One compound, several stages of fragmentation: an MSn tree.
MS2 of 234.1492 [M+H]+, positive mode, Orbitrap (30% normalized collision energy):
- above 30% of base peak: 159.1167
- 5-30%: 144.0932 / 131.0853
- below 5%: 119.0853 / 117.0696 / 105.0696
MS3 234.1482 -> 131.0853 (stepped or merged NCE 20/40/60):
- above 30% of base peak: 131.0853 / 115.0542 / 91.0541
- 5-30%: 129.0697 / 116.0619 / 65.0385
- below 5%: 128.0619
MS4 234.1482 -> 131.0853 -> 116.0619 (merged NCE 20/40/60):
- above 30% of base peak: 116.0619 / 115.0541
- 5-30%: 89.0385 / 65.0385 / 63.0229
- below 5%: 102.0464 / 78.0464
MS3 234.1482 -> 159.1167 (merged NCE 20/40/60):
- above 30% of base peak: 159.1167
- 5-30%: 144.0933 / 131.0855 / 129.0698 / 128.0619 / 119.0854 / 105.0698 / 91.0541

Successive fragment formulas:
C14H20NO2+ -(C4H9NO2)-> C10H11+ -(CH3)-> C9H8+
C14H20NO2+ -(C2H5NO2)-> C12H15+
1. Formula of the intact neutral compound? C14H19NO2
2. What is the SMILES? Cc1cccc(C2CCCN2CC(=O)O)c1C
